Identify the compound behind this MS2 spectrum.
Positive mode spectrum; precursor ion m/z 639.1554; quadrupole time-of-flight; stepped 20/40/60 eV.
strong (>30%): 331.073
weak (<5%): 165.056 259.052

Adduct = [2M+Na]+
Neutral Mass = 308.0831
Precursor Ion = C28H32N4NaO8S2+
Formula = C14H16N2O4S
Smiles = Cc1ccc2cccnc2c1S(=O)(=O)N(C)CCC(=O)O
